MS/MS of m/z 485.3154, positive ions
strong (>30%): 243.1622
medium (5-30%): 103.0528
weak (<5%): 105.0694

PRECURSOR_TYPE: [2M+H]+. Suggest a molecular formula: C14H18N4. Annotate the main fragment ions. 105.0694 C8H9+; 103.0528 C8H7+. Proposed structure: Cc1cccc(CNc2nnc3n2CCCC3)c1. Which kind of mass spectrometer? Bruker timsTOF Pro 2. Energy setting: 40 eV. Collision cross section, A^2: 224.4.
